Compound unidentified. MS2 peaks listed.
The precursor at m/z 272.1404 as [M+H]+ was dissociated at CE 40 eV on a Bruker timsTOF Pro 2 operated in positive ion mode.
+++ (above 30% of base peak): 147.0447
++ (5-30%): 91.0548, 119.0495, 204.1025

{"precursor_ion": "C15H18N3O2+", "fragments": "204.1025 C12H14NO2+, 147.0447 C9H7O2+, 119.0495 C8H7O+, 91.0548 C7H7+", "diagnostic_ions": "91.0548 = benzyl/tropylium", "formula": "C15H17N3O2", "rdbe": "9", "groups": "amide; benzene ring; pyrazole", "name": "N-[1-(1H-pyrazol-1-yl)propan-2-yl]-2,3-dihydro-1-benzofuran-5-carboxamide", "smiles": "CC(Cn1cccn1)NC(=O)c1ccc2c(c1)CCO2"}
